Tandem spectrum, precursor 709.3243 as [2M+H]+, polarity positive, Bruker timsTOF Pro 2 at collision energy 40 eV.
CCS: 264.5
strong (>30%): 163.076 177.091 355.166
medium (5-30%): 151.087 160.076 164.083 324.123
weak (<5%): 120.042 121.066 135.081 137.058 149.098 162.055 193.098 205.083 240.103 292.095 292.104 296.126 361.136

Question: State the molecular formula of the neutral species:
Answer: C20H22N2O4
Question: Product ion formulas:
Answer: 355.166 C20H23N2O4+; 324.123 C19H18NO4+; 292.095 C18H14NO3+; 177.091 C11H13O2+; 163.076 C10H11O2+; 160.076 C10H10NO+; 151.087 C8H11N2O+; 135.081 C9H11O+
Question: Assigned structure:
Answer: C=CCc1cc(OC)ccc1OCC(=O)Nc1cccc(C(=O)NC)c1
Question: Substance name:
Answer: 3-{2-[4-methoxy-2-(prop-2-en-1-yl)phenoxy]acetamido}-N-methylbenzamide
